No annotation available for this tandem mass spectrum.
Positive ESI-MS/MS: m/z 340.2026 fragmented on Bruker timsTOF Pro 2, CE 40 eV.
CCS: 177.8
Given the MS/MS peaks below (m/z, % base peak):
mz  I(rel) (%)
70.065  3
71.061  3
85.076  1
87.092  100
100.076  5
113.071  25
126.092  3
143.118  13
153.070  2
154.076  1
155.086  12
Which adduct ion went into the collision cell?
[M+H]+
Provide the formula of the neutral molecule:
C20H25N3O2
Putative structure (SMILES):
CCC(=O)N1CCN(C(=O)NCCc2cccc3ccccc23)CC1
